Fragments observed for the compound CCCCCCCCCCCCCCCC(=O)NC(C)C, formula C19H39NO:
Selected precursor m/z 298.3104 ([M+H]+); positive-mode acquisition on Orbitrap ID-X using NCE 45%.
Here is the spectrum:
mz_values: [256.263, 88.075, 57.070, 102.091, 74.060, 71.085]
intensity_values: [100, 41, 22, 21, 9, 8]
label: ["C16H34NO+", "C4H10NO+", "C4H9+", "C5H12NO+", "C3H8NO+", "C5H11+"]
